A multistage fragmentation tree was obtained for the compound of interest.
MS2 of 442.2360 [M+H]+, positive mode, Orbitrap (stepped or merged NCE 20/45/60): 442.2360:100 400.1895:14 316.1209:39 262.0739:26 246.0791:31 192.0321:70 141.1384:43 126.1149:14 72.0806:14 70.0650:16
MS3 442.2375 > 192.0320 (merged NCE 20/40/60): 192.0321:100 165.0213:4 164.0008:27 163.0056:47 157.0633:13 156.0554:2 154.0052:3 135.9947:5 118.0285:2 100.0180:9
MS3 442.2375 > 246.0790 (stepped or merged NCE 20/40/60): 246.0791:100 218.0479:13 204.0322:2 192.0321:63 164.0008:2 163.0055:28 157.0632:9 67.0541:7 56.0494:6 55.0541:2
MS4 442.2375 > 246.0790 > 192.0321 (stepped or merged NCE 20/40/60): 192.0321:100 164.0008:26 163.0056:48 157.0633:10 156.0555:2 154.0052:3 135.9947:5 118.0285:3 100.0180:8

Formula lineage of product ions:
C24H33ClN5O+ -(C15H26N2O)-> C9H7ClN3+
C24H33ClN5O+ -(C11H20N2O)-> C13H13ClN3+ -(C4H6)-> C9H7ClN3+
FORMULA: C24H32ClN5O
SMILES: CC(C)N1CCN(CC#CCOC2CCN(c3ncnc4ccc(Cl)cc34)CC2)CC1
